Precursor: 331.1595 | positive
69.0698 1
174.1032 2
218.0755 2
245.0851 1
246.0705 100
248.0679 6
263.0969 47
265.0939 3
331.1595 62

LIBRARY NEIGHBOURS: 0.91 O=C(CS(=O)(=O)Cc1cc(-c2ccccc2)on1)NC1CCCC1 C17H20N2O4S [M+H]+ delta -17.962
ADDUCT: [M+H]+
NEUTRAL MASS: 330.1514
FORMULA: C17H22N4OS
FRAGMENTS: 263.0969 C12H15N4OS+, 246.0705 C12H12N3OS+
SMILES: Cc1ccc(C)c(-n2cnnc2SCC(=O)NC(C)C2CC2)c1
NAME: N-(1-cyclopropylethyl)-2-{[4-(2,5-dimethylphenyl)-4H-1,2,4-triazol-3-yl]sulfanyl}acetamide
INSTRUMENT: Bruker timsTOF Pro 2
COLLISION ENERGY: 20 eV
CCS: 184.0
